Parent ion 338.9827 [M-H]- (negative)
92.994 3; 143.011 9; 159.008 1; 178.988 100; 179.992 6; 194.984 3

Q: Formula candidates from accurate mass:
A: C11H8ClF3N2O3S (+1.0 ppm), C7HF5N8OS (-4.2 ppm), C9H5ClF4N6S (-6.3 ppm), C10H14ClN2O3PS2 (+8.2 ppm); 119 CHNOPSFCl formulas within 10 ppm
Q: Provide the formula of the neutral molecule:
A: C11H8ClF3N2O3S
Q: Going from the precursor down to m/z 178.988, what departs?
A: C4H4N2O3S
Q: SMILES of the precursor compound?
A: Cc1oncc1NS(=O)(=O)c1ccc(Cl)c(C(F)(F)F)c1
Q: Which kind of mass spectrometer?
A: Bruker timsTOF Pro 2
Q: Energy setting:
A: 60 eV
Q: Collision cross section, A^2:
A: 233.4
